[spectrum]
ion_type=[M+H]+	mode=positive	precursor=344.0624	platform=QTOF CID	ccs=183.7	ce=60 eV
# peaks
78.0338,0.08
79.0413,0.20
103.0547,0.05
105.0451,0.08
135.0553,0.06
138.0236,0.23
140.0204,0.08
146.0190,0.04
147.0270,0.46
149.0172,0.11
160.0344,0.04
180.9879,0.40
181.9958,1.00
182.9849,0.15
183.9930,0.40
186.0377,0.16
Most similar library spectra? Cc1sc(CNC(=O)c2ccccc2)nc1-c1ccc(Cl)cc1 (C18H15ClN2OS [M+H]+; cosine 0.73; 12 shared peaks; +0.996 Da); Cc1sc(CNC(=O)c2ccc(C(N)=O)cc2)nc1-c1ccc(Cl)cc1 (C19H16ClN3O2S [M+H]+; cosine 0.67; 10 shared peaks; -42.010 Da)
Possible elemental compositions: C17H14ClN3OS (+1.5 ppm), C8H15F5N3O2PS (+2.5 ppm), C13H12F2N3O4P (+5.2 ppm), C13H18N3O2PS2 (-7.8 ppm); 103 CHNOPSFCl formulas within 10 ppm
Which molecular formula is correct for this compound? C17H14ClN3OS
Which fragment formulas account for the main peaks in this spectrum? 186.0377 C11H8NS+; 135.0553 C7H7N2O+; 105.0451 C6H5N2+; 79.0413 C5H5N+; 78.0338 C5H4N+
Calc. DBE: 12
Q: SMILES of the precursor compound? Cc1sc(CNC(=O)c2ccncc2)nc1-c1ccc(Cl)cc1
